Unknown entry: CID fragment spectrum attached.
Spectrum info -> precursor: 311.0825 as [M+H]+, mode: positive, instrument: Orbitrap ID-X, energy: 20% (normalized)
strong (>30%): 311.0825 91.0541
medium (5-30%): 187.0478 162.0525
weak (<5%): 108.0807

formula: C15H13F3N2S
smiles: C(F)(F)(F)c1cccc(NC(=S)NCc2ccccc2)c1
